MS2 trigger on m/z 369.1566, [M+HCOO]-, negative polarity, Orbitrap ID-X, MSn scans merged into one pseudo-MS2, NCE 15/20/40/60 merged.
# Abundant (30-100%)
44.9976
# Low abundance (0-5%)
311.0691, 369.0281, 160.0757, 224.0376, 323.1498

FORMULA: C18H20N4O2
SMILES: CNC(=O)C1CCCN(C(=O)c2cncnc2-c2ccccc2)C1
